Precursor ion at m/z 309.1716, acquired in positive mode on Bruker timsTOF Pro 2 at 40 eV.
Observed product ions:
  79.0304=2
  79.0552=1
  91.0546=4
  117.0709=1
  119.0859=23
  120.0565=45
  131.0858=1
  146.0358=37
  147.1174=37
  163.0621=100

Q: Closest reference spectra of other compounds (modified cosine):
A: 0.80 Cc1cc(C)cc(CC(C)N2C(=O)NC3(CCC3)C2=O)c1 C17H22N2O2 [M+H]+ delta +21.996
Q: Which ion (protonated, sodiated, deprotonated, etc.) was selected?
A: [M+H]+
Q: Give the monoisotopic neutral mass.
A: 308.1637
Q: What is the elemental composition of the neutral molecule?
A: C18H20N4O
Q: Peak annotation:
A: 163.0621 C7H7N4O+, 147.1174 C11H15+, 146.0358 C7H4N3O+, 120.0565 C6H6N3+, 119.0859 C9H11+, 91.0546 C7H7+
Q: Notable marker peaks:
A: 91.0546 = benzyl/tropylium
Q: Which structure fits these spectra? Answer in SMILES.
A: CCc1ccc(C(C)(C)NC(=O)c2cn3cccnc3n2)cc1
Q: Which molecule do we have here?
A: N-[2-(4-ethylphenyl)propan-2-yl]imidazo[1,2-a]pyrimidine-2-carboxamide
